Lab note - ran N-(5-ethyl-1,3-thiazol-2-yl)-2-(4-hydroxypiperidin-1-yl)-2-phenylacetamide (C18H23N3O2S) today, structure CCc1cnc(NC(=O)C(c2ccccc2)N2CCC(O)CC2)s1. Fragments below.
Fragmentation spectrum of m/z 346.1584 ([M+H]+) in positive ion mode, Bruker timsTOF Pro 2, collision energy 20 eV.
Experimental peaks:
346.160 68 C18H24N3O2S+
245.075 8 C13H13N2OS+
217.080 12 C12H13N2S+
190.123 100 C12H16NO+
CCS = 187.5
